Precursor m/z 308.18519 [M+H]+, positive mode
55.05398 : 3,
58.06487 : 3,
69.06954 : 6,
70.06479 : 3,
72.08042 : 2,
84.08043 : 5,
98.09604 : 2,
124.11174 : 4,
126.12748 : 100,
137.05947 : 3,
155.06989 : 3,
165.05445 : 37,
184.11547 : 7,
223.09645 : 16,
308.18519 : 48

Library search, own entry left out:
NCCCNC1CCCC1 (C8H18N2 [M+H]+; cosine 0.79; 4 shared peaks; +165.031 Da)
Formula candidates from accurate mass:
C12H26ClN5O2 (+1.3 ppm), C17H25NO4 (-1.4 ppm), C11H26N5O3P (+1.9 ppm), C10H25N7O2S (-3.7 ppm); 7 CHNOPSFCl formulas within 5 ppm
Best-fit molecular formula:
C17H25NO4
Assign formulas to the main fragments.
223.09645 C12H15O4+; 165.05445 C9H9O3+; 126.12748 C8H16N+
Report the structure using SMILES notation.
C1CCCN(CC(C)OC(=O)c2ccc(OC)c(OC)c2)C1
State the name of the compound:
1-methyl-2-(1-piperidinyl)ethyl 3,4-dimethoxybenzoate
Which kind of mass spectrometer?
Orbitrap ID-X
CE:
NCE 20/30/60 merged
